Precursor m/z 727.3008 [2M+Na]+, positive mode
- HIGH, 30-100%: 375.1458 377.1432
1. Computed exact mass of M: 352.1554
2. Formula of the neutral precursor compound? C18H25ClN2O3
3. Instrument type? Bruker timsTOF Pro 2
4. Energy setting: 20 eV
5. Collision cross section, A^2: 265.0
